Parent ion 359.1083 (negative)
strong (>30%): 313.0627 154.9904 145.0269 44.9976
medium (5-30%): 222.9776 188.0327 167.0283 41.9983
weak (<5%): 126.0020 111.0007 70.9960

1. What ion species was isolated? [M+Cl]-
2. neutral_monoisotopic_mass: 324.1386
3. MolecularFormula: C18H17FN4O
4. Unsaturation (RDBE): 12
5. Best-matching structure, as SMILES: Cn1nc(-c2ccccn2)cc1CNC(=O)Cc1ccc(F)cc1
6. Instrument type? Orbitrap ID-X, MSn scans merged into one pseudo-MS2
7. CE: merged NCE 15/20/40/60
